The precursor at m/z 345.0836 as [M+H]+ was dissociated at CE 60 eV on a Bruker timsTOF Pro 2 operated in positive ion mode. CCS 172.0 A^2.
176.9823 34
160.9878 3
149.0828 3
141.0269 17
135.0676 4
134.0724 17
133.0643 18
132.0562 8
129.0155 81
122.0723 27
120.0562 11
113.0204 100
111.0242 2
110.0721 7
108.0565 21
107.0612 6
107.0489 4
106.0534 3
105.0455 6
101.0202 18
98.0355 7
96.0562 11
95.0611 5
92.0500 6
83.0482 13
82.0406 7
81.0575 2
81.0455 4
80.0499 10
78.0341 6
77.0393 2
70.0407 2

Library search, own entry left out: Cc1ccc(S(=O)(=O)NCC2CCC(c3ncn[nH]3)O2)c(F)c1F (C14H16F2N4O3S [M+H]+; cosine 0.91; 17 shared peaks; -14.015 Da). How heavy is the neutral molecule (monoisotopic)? 344.0755. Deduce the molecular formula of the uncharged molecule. C13H14F2N4O3S. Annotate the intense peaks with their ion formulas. 176.9823 C6H3F2O2S+; 160.9878 C6H3F2OS+; 113.0204 C6H3F2+; 96.0562 C4H6N3+; 83.0482 C5H7O+; 80.0499 C5H6N+; 78.0341 C5H4N+. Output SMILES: c1(F)ccc(S(=O)(=O)NCC2CCC(c3ncn[nH]3)O2)c(F)c1.
